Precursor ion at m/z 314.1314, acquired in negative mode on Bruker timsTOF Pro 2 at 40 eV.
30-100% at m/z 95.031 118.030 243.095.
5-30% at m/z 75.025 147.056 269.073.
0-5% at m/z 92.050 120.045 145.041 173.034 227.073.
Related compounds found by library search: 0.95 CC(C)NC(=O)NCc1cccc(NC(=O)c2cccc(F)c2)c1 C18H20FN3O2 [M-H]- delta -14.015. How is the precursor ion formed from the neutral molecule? [M-H]-. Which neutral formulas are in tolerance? C8H20F2N7O2P (+0.8 ppm), C17H18FN3O2 (+1.2 ppm), C10H15F2N9O (+6.1 ppm), C10H23FN3O5P (+8.7 ppm), C14H22FN3O2S (-9.5 ppm); 34 CHNOPSFCl formulas within 10 ppm. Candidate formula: C17H18FN3O2. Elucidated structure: O=C(Nc1cccc(CNC(=O)NCC)c1)c1cccc(F)c1. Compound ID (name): N-(3-{[(ethylcarbamoyl)amino]methyl}phenyl)-3-fluorobenzamide.
